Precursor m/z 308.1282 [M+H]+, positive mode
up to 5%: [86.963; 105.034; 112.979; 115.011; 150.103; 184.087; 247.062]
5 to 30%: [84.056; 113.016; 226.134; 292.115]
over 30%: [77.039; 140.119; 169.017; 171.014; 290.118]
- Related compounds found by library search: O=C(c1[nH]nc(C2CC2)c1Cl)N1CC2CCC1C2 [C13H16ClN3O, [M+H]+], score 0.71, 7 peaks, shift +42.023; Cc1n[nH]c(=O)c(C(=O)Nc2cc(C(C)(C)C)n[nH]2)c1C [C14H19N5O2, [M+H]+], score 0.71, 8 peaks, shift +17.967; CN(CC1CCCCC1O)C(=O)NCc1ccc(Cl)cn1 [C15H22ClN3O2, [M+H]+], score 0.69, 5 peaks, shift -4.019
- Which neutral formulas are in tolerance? C19H17NO3 (+0.3 ppm), C14H18ClN5O (+3.0 ppm), C9H18ClF4N5 (+7.3 ppm), C9H15F6N5 (-7.3 ppm); 37 CHNOPSFCl formulas within 10 ppm
- Based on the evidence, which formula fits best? C14H18ClN5O
- Elucidated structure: CCCCc1cc(NC(=O)c2[nH]nc(C3CC3)c2Cl)[nH]n1
- Instrument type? Bruker timsTOF Pro 2
- Collision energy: 40 eV
- Collision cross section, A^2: 179.3
